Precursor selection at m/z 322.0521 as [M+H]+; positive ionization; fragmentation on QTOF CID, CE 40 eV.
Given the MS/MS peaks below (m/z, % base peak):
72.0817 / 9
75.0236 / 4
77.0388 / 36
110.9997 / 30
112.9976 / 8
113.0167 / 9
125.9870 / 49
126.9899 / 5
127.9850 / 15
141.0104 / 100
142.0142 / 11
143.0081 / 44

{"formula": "C12H16ClNO5S", "fragments": "141.0104 C7H6ClO+, 113.0167 C6H6Cl+, 110.9997 C6H4Cl+, 77.0388 C6H5+, 72.0817 C4H10N+", "groups": "carboxylic acid; methoxy; sulfonamide; benzene ring; aryl chloride", "name": "2-(N-propyl-2-chloro-5-methoxybenzenesulfonamido)acetic acid", "smiles": "CCCN(CC(=O)O)S(=O)(=O)c1cc(OC)ccc1Cl"}
